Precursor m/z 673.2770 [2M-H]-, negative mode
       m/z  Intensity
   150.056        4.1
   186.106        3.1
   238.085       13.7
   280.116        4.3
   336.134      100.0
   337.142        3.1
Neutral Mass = 337.1426
Formula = C19H19N3O3
Fragments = 336.134 C19H18N3O3-, 150.056 C8H8NO2-
Smiles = Cc1noc(CC(NC(=O)c2ccc(C)c(O)c2)c2ccccc2)n1
Instrument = Bruker timsTOF Pro 2
Collision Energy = 20/40/60 eV combined
Ccs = 248.9
